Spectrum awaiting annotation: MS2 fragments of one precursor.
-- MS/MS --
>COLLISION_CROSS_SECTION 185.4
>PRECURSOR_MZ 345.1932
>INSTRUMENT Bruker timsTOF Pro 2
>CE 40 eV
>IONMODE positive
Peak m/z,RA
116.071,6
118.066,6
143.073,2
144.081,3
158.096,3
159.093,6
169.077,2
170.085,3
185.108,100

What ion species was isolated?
[M+H]+
Assigned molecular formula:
C18H24N4O3
Which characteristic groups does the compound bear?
amide, methoxy, carbamate, benzene ring, pyrazole
Output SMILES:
COC(=O)NC(C)(C)C(=O)NC(C)c1cnn(-c2ccccc2)c1C
